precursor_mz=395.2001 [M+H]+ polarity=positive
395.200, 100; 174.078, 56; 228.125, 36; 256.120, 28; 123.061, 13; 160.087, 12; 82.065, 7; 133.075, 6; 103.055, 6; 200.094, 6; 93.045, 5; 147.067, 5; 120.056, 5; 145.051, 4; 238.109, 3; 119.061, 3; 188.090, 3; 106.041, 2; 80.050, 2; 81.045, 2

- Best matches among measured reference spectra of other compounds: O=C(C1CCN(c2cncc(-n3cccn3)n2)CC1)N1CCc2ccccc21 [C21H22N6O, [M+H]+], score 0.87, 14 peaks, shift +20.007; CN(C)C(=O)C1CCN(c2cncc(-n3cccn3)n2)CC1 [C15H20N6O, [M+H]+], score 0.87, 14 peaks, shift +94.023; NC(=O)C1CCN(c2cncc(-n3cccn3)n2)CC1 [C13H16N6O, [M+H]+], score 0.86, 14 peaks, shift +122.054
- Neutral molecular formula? C21H23FN6O
- Main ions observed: 256.120 C13H14N5O+; 228.125 C12H14N5+; 160.087 C9H10N3+; 147.067 C7H7N4+; 133.075 C8H9N2+; 123.061 C8H8F+; 103.055 C8H7+; 82.065 C5H8N+
- Best-matching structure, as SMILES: O=C(NCCc1ccccc1F)C1CCN(c2cncc(-n3cccn3)n2)CC1
- MS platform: Bruker timsTOF Pro 2
- Energy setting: 20/40/60 eV combined
- Collision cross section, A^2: 191.6
